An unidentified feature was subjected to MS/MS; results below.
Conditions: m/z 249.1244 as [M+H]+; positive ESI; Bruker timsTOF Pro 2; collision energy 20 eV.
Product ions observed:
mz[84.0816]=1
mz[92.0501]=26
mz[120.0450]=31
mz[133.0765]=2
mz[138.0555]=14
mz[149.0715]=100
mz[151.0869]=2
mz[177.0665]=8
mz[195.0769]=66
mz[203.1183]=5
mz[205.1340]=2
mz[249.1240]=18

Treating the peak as [M+H]+ leaves a neutral of 249.1244 - 1.0073 = 248.1171 Da.
For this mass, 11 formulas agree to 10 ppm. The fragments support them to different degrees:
C13H16N2O3 +4.2 ppm, 100%
C11H18F2N2S +5.0 ppm, 36%
C11H13FN6 -5.8 ppm, 11%
C8H17ClN6O +7.6 ppm, 9%
C7H17N6O2P +8.3 ppm, 71%
Top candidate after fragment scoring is C13H16N2O3 at +4.2 ppm with RDBE 7.
The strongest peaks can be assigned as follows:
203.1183 C12H15N2O+, loss of formic acid (or H2O + CO) (CH2O2)
195.0769 C9H11N2O3+, loss of C4H6
177.0665 C9H9N2O2+, loss of C4H8O
149.0715 C8H9N2O+, loss of C5H8O2
138.0555 C7H8NO2+, loss of C6H9NO
120.0450 C7H6NO+, loss of C6H11NO2
92.0501 C6H6N+, loss of C7H11NO3
Correct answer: Cc1cccc(C(=O)N(CC(=O)O)CC2CC2)n1 with formula C13H16N2O3
